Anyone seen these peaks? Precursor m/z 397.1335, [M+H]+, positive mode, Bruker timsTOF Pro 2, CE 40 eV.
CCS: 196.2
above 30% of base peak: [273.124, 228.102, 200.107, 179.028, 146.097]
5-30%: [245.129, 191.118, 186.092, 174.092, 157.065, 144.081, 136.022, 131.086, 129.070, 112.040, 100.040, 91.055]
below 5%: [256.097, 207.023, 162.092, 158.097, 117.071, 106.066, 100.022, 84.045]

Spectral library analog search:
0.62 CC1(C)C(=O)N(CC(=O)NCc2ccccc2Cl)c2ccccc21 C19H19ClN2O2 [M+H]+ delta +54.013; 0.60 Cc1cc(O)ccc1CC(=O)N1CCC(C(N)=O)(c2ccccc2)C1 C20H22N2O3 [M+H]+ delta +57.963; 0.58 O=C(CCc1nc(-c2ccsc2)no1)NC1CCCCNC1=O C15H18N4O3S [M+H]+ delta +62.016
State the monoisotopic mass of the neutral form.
396.1256
Which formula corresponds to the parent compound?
C20H20N4O3S
What's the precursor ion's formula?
C20H21N4O3S+
Structure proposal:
NC(=O)C1(c2ccccc2)CCN(C(=O)CCc2nc(-c3cccs3)no2)C1
